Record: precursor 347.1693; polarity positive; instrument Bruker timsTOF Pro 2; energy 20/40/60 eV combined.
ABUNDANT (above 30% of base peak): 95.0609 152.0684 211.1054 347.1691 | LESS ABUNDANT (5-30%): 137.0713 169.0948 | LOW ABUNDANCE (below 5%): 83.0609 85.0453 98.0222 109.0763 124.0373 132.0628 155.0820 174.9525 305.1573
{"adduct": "[M+H]+", "formula": "C15H21F3N4O2", "smiles": "CC(=O)NC1CCC(C(F)(F)F)N(C(=O)CCc2ccnn2C)C1"}
